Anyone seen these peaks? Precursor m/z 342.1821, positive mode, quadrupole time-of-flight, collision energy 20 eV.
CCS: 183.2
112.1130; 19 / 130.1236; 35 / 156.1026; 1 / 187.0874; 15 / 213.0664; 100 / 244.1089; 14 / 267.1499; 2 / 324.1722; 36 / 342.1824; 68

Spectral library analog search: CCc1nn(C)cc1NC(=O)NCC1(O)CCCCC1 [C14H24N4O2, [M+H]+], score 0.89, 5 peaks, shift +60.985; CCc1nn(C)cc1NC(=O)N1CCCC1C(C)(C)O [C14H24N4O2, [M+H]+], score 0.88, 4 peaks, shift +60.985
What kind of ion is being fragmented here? [M+H]+
State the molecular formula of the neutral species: C19H23N3O3
Major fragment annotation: 324.1722 C19H22N3O2+; 213.0664 C12H9N2O2+; 187.0874 C11H11N2O+; 130.1236 C7H16NO+; 112.1130 C7H14N+
Which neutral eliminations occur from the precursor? H2O (water) to 324.1722
Hydrogen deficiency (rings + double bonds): 10
SMILES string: CN(CC1(O)CCCC1)C(=O)Nc1cccc(Oc2ccccc2)n1
